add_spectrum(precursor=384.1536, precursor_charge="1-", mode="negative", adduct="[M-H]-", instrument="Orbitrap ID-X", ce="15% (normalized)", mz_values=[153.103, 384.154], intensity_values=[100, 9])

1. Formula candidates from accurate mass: C16H19N9O3 (-0.5 ppm), C18H22F3N3O3 (-1.2 ppm), C11H19F4N9O2 (+2.8 ppm), C14H32N3O3PS2 (-3.6 ppm), C15H31NO6S2 (+4.1 ppm); 45 CHNOPSFCl formulas within 5 ppm
2. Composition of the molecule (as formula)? C18H22F3N3O3
3. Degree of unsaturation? 8
4. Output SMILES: C1(NC(=O)C2CCCN2C(=O)NCCc2ccc(OC(F)(F)F)cc2)CC1
